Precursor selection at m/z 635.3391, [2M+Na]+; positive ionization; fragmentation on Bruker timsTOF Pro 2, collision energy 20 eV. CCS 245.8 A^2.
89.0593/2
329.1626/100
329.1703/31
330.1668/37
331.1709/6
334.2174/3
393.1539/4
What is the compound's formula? C17H23FN2O2. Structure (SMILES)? CC(C)(C(=O)NC1CCC(=O)NC1(C)C)c1cccc(F)c1.
